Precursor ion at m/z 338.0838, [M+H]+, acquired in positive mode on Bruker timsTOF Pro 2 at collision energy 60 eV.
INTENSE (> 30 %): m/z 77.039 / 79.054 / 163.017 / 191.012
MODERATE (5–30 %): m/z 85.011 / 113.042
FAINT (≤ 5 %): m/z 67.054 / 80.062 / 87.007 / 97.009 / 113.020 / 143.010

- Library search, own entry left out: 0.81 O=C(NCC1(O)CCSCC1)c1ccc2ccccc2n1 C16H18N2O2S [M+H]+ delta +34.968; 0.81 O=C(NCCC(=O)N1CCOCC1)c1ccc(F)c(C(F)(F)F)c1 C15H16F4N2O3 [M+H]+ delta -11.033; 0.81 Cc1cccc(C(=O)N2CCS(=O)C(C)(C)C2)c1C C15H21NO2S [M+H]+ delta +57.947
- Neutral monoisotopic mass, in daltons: 337.0760
- Formula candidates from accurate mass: C8H15ClF3N5O4 (+0.2 ppm), C11H11N7O6 (-1.7 ppm), C14H15F4NO2S (+1.7 ppm), C9H22ClFN3O3PS (-8.0 ppm), C11H20ClN5OS2 (-9.7 ppm); 90 CHNOPSFCl formulas within 10 ppm
- What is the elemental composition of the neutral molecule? C14H15F4NO2S
- Note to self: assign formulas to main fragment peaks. 191.012 C8H3F4O+, 113.042 C6H9S+, 85.011 C4H5S+, 79.054 C6H7+, 77.039 C6H5+
- Annotation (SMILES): O=C(NCC1(O)CCSCC1)c1cccc(C(F)(F)F)c1F
